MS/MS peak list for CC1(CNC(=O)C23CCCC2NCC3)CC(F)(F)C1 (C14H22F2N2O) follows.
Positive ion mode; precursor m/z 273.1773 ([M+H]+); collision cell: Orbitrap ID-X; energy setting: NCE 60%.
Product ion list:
67.054 4 C5H7+
81.070 8 C6H9+
82.065 13 C5H8N+
97.007 6
110.097 100
139.000 5
